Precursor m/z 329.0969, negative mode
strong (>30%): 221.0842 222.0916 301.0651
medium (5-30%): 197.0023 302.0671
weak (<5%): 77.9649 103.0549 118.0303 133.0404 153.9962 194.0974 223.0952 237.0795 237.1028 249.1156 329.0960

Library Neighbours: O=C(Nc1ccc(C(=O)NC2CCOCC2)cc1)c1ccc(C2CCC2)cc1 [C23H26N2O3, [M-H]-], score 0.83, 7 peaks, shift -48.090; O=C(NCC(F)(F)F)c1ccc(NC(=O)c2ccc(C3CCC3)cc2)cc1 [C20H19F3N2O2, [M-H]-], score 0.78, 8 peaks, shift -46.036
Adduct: [M-H]-
Neutral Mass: 330.1038
Candidate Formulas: C17H18N2O3S (+1.1 ppm), C10H23N2O6PS (+8.3 ppm), C13H14N8OS (+9.2 ppm); 74 CHNOPSFCl formulas within 10 ppm
Formula: C17H18N2O3S
Fragments: 301.0651 C15H13N2O3S-; 222.0916 C15H12NO-; 221.0842 C15H11NO-
Smiles: C1CC(c2ccc(C(=O)Nc3ccc(S(N)(=O)=O)cc3)cc2)C1
Name: 4-cyclobutyl-N-(4-sulfamoylphenyl)benzamide
Instrument: Bruker timsTOF Pro 2
Collision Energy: 40 eV
Ccs: 187.5
